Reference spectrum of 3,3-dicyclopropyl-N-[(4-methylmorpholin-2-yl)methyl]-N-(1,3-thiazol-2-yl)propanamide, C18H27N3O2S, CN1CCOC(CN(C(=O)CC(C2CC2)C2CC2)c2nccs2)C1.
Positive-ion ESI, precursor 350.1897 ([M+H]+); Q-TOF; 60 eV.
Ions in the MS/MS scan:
strong (>30%): 113.0178 [C4H5N2S+] 114.0923 [C6H12NO+] 139.0335 [C6H7N2S+] 157.0439 [C6H9N2OS+]
medium (5-30%): 67.0548 [C5H7+] 72.0813 [C4H10N+] 88.0761 [C4H10NO+] 111.0020 [C4H3N2S+]
CCS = 182.5
